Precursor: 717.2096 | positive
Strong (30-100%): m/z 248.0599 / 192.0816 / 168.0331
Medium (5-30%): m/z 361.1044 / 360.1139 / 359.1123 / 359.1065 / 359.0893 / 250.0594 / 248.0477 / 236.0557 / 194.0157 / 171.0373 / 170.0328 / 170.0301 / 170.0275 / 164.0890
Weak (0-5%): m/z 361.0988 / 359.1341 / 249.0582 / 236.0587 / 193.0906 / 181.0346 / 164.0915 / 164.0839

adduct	[2M+H]+
neutral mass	358.0997
formula	C18H16ClFN4O
smiles	O=C(Nc1nc2c(Cl)cccc2[nH]1)C1CCN(c2ccccc2F)C1
instrument	Bruker timsTOF Pro 2
collision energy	60 eV
ccs	233.7
